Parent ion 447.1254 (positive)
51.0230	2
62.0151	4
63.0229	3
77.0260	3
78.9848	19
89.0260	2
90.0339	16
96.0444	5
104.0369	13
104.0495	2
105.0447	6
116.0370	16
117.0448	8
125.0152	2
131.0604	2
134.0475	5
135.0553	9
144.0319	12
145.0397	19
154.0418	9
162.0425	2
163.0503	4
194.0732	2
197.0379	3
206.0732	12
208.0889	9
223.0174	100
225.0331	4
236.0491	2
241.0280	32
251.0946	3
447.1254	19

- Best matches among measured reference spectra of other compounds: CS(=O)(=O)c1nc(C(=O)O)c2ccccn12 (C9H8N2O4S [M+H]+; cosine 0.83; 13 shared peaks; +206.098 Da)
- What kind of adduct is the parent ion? [M+H]+
- What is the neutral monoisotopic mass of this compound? 446.1179
- Which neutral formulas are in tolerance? C12H25F3N2O10S (-0.2 ppm), C21H23ClN4O3S (+0.4 ppm), C16H28FO9PS (+1.2 ppm), C14H20ClFN10O2S (+3.9 ppm); 163 CHNOPSFCl formulas within 5 ppm
- Neutral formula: C21H23ClN4O3S
- Assign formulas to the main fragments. 223.0174 C9H7N2O3S+, 145.0397 C8H5N2O+, 78.9848 CH3O2S+
- Can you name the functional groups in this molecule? amide, sulfone, aniline nitrogen, benzene ring, pyridine, pyrrolidine, imidazole
- SMILES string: Cc1ccc(Cl)cc1N1CCC(CNC(=O)c2nc(S(C)(=O)=O)n3ccccc23)C1
- Instrument: Orbitrap ID-X, MSn scans merged into one pseudo-MS2
- Collision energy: NCE 20/40/45/60 merged
